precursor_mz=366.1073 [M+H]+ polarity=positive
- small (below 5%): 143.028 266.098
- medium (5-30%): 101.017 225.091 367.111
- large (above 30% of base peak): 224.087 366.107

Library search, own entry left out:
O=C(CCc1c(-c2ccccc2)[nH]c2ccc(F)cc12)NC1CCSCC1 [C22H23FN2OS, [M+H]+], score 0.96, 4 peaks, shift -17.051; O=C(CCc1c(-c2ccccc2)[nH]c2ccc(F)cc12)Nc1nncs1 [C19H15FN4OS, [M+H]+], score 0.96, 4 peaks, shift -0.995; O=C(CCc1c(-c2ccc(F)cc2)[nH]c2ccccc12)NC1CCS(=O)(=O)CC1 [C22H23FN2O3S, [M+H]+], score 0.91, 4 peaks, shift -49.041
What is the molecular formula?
C20H16FN3OS
Output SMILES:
C(CC(=O)Nc1nccs1)c1c(-c2ccc(F)cc2)[nH]c2ccccc12
Record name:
3-[2-(4-fluorophenyl)-1H-indol-3-yl]-N-(1,3-thiazol-2-yl)propanamide
Instrument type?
Bruker timsTOF Pro 2
Which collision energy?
20 eV
CCS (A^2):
180.4
